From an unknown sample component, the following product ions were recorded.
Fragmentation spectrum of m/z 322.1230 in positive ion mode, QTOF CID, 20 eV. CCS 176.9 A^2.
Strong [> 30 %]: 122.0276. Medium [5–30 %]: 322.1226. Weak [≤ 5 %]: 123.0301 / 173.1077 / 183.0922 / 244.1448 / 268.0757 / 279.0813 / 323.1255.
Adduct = [M+H]+
Formula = C15H19N3O3S
Groups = amide, nitrile, sulfonamide, benzene ring
Smiles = CN(CC(=O)N(c1cccc(C#N)c1)C1CCC1)S(C)(=O)=O
